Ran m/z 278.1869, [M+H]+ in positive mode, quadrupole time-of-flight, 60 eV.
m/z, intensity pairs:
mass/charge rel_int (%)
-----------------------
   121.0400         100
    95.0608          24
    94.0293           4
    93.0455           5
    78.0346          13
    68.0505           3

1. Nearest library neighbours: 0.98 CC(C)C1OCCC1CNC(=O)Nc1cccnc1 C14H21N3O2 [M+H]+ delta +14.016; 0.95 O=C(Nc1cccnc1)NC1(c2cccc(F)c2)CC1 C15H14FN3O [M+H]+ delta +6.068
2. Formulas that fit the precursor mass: C12H24FN3O3 (-2.0 ppm), C15H23N3O2 (+2.2 ppm), C13H28NO3P (-3.8 ppm), C14H28ClNO2 (-4.4 ppm); 7 CHNOPSFCl formulas within 10 ppm
3. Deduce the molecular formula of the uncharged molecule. C15H23N3O2
4. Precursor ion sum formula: C15H24N3O2+
5. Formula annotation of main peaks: 121.0400 C6H5N2O+, 95.0608 C5H7N2+, 94.0293 C5H4NO+, 93.0455 C5H5N2+, 78.0346 C5H4N+
6. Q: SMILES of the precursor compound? CC(C)(C)C1OCCC1CNC(=O)Nc1cccnc1
